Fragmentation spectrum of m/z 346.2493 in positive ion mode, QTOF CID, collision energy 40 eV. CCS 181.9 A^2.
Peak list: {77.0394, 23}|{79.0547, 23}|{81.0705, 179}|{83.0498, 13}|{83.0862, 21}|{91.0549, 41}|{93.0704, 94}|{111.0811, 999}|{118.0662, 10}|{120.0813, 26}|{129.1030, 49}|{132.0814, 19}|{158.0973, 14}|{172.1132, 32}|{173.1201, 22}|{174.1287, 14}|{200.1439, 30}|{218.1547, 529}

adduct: [M+H]+
precursor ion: C20H32N3O2+
formula: C20H31N3O2
groups: amide; tertiary amine; aniline nitrogen; benzene ring; piperidine
smiles: CC1(CNc2ccccc2CN2CCCC(C(N)=O)C2)CCOCC1
